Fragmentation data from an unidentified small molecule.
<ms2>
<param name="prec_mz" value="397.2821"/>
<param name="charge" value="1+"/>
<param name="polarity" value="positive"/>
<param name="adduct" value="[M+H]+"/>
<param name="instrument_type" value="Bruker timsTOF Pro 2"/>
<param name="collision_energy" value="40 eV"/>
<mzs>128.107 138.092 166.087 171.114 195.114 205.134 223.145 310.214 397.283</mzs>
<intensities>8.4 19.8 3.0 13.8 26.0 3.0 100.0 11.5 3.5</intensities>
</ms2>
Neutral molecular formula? C20H36N4O4
Which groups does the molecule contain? amide; tertiary amine; morpholine
Proposed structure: CC(CNC(=O)C1(C(=O)NCC(C)N2CCOCC2)CCC1)N1CCOCC1
